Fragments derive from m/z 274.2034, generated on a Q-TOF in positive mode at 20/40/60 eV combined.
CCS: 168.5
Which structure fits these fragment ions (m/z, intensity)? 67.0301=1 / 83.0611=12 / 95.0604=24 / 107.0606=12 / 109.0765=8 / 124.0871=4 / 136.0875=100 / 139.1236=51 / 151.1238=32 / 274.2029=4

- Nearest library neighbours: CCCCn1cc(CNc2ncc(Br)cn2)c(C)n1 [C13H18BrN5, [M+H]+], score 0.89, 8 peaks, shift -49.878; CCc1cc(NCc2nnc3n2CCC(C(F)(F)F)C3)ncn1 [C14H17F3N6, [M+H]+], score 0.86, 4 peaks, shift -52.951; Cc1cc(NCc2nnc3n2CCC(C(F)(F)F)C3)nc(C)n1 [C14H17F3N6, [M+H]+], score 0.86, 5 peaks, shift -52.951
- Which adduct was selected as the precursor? [M+H]+
- Best-fit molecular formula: C15H23N5
- Assign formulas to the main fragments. 151.1238 C9H15N2+, 139.1236 C8H15N2+, 136.0875 C7H10N3+, 107.0606 C6H7N2+, 95.0604 C5H7N2+
- In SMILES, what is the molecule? Cc1nn(CCCC)cc1CNc1nc(C)cc(C)n1
- Assigned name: N-[(1-butyl-3-methyl-1H-pyrazol-4-yl)methyl]-4,6-dimethylpyrimidin-2-amine
